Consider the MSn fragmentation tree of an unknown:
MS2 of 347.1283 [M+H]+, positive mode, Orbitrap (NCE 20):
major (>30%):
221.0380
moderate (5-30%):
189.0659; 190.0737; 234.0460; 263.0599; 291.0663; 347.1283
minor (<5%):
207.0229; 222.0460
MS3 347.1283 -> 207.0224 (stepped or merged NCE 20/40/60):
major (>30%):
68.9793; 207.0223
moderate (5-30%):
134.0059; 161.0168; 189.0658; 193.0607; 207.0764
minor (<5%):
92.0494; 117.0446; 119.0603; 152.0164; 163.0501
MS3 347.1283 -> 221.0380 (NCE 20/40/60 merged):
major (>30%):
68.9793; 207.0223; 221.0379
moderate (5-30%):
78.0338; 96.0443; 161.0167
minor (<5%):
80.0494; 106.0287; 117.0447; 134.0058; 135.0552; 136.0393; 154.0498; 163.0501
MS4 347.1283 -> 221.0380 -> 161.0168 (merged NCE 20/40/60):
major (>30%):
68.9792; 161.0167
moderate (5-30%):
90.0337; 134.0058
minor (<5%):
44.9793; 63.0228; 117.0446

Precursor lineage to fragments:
C15H19N6O2S+ -(C6H12N4)-> C9H7N2O2S+
C15H19N6O2S+ -(C5H10N4)-> C10H9N2O2S+ -(C2H4O2)-> C8H5N2S+
- Molecular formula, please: C15H18N6O2S
- Which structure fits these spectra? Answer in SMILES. c1(C(=O)OC)cccn2cc(CSc3nnnn3C(C)(C)C)nc12
